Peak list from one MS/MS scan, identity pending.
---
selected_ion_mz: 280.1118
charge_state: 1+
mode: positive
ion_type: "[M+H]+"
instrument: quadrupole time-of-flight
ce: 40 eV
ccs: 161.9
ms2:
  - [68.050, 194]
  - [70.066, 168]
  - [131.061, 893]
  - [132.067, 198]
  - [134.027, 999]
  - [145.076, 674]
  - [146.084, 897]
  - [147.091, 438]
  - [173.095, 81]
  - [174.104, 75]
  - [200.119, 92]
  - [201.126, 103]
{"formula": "C13H17N3O2S", "smiles": "Cc1cc2ncn(S(=O)(=O)N3CCCC3)c2cc1C"}
